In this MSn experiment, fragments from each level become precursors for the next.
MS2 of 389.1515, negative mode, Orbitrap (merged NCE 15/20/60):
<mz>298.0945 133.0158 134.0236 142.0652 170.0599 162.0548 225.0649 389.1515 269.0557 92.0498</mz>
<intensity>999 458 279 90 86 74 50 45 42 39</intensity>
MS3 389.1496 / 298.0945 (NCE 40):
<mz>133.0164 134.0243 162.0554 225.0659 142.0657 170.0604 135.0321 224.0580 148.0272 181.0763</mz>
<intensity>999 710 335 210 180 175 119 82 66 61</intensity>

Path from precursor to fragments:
C23H21N2O4-, minus C7H7 gives C16H14N2O4-
adduct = [M-H]-
formula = C23H22N2O4
smiles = c1cc(OCc2ccccc2)c(OCC)cc1C=NNc1ccccc1C(=O)O
